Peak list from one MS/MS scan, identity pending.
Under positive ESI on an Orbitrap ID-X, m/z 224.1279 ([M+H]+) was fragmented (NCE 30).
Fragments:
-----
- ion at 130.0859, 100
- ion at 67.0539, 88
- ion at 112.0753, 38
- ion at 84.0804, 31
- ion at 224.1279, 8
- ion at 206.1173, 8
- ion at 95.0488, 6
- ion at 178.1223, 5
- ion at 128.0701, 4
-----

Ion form [M+H]+; neutral M computed as 224.1279 - 1.0073 = 223.1206.
Within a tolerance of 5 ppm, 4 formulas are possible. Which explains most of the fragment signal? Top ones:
C10H19F2NS 0.0 ppm, 42%
C12H17NO3 -1.0 ppm, 100%
C7H18ClN5O +2.8 ppm, 11%
C6H18N5O2P +3.6 ppm, 93%
Top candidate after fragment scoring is C12H17NO3 at -1.0 ppm with RDBE 5.
With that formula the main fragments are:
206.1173 C12H16NO2+, loss of water (H2O)
178.1223 C11H16NO+, loss of formic acid (or H2O + CO) (CH2O2)
130.0859 C6H12NO2+, loss of C6H6O
128.0701 C6H10NO2+, loss of C6H8O
112.0753 C6H10NO+, loss of C6H8O2
95.0488 C6H7O+, loss of C6H11NO2
84.0804 C5H10N+, loss of C7H8O3; tetrahydropyridinium (piperidine type)
67.0539 C5H7+, loss of C7H11NO3
Fragments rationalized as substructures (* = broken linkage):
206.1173 *C(=O)C1CCCN(C(=O)C2CC=CC2)C1
178.1223 *C1CCCN(C(=O)C2CC=CC2)C1
130.0859 *N1CCCC(C(=O)O)C1
128.0701 *N1CCCC(C(=O)O)C1
The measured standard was 1-(cyclopent-3-ene-1-carbonyl)piperidine-3-carboxylic acid (C12H17NO3), SMILES C1C=CCC1C(=O)N1CCCC(C(=O)O)C1.
Stereoisomers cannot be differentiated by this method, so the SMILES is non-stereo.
